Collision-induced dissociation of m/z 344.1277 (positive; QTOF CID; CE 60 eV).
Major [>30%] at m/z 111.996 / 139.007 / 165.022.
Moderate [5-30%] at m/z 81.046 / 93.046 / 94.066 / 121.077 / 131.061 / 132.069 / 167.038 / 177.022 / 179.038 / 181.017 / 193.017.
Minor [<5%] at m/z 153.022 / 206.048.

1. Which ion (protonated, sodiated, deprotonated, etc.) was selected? [M+H]+
2. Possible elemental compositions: C13H27FNO2PS2 (-0.2 ppm), C17H18ClN5O (+1.3 ppm), C9H19ClF5N5O (+1.7 ppm); 69 CHNOPSFCl formulas within 10 ppm
3. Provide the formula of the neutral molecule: C17H18ClN5O
4. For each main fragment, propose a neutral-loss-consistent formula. 193.017 C9H6ClN2O+; 167.038 C8H8ClN2+; 165.022 C8H6ClN2+
5. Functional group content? tertiary amine; pyridine; piperidine; pyrazole; pyrimidine; aryl chloride
6. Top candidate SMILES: O=c1cc(CN2CCC(c3cn[nH]c3)CC2)nc2ccc(Cl)cn12
